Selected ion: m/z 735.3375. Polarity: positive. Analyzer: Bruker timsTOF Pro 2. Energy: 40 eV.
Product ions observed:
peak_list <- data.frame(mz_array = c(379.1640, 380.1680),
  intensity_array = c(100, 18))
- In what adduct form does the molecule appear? [2M+Na]+
- Chemical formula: C20H24N2O4
- Unsaturation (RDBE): 10
